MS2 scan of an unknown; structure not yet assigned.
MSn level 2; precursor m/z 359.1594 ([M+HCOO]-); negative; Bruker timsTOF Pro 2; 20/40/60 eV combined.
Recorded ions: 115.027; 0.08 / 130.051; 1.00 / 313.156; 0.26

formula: C18H22N2O3
smiles: COCC(O)CNC(=O)NC1CC1c1ccc2ccccc2c1
